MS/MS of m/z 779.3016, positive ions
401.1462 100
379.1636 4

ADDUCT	[2M+Na]+
NEUTRAL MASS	378.1555
FORMULA	C20H21F3N2O2
PRECURSOR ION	C40H42F6N4NaO4+
INSTRUMENT	Bruker timsTOF Pro 2
COLLISION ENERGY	20 eV
CCS	264.9
